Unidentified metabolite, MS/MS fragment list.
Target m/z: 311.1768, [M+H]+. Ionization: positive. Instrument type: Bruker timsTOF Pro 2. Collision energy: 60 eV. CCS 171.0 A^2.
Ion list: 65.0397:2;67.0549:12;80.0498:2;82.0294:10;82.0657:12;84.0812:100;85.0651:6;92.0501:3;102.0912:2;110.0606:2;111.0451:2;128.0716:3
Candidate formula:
C16H23FN2O3
Give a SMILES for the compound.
C1C(O)CCCN1C(=O)NCC(CC)Oc1ccccc1F
Chemical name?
N-[2-(2-fluorophenoxy)butyl]-3-hydroxypiperidine-1-carboxamide
